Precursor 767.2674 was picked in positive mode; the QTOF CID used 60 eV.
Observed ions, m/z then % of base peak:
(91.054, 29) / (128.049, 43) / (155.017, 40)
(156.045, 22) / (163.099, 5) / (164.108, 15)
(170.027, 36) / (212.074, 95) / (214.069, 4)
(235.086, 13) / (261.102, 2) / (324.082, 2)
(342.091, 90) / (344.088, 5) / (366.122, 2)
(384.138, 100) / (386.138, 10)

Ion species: [2M+H]+
MolecularFormula: C20H21N3O3S
What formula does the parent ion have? C40H43N6O6S2+
What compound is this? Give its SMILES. C(=O)(NCc1cccc(S(=O)(=O)NC(C)C)c1)c1ccc2ccccc2n1
Which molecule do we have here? N-({3-[(propan-2-yl)sulfamoyl]phenyl}methyl)quinoline-2-carboxamide
